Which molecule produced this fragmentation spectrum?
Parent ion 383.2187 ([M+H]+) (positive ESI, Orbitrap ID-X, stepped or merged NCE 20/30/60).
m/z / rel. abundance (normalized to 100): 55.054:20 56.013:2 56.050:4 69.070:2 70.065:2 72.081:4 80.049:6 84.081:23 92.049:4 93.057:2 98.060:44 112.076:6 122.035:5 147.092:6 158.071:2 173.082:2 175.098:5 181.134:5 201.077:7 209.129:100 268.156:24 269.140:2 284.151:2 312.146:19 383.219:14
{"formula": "C20H26N6O2", "groups": "amide; urea; pyridine; piperidine; pyrrolidine; pyrazole", "smiles": "O=C(Nc1cnn(Cc2ccncc2)c1)C1CCCN(C(=O)N2CCCC2)C1"}
